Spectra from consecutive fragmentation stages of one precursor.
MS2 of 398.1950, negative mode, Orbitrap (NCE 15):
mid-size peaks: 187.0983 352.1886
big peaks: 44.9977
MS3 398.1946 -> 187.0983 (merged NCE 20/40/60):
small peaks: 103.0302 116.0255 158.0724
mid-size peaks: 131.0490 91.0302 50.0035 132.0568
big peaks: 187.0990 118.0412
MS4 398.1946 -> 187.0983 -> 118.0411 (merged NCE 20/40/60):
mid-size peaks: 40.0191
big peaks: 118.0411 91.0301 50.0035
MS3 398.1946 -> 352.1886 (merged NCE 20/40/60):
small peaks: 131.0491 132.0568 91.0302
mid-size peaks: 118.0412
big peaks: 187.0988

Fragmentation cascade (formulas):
C19H24N7O3- -(C9H13N3O3)-> C10H11N4- -(C4H7N)-> C6H4N3-
C19H24N7O3- -(CH2O2)-> C18H22N7O-
Question: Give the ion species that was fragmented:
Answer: [M+HCOO]-
Question: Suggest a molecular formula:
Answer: C18H23N7O
Question: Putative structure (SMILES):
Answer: Cc1c(C(C)NC(=O)N2CCN(c3ccc(C#N)cn3)CC2)cnn1C
